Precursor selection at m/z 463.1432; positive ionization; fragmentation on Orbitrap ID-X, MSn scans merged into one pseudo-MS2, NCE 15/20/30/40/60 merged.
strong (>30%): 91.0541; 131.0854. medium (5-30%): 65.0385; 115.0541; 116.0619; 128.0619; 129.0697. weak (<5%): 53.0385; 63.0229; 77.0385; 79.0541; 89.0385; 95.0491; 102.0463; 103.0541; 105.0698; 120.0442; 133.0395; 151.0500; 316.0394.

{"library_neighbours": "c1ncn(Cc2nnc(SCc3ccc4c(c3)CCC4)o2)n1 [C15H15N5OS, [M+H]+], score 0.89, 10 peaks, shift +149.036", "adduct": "[M+H]+", "candidate_formulas": "C24H22N4O4S (-0.5 ppm), C25H15FN8O (+1.4 ppm), C15H28ClFN4O7S (+1.7 ppm), C25H23F4O2P (-2.7 ppm), C18H25Cl2F5N4 (-3.7 ppm); 164 CHNOPSFCl formulas within 5 ppm", "formula": "C24H22N4O4S", "fragments": "131.0854 C10H11+; 115.0541 C9H7+; 91.0541 C7H7+", "groups": "amide; aniline nitrogen; sulfonamide; benzene ring; imidazole", "smiles": "O=C(NCc1ccc2c(c1)CCC2)c1ccc(NS(=O)(=O)c2ccc3[nH]c(=O)[nH]c3c2)cc1"}
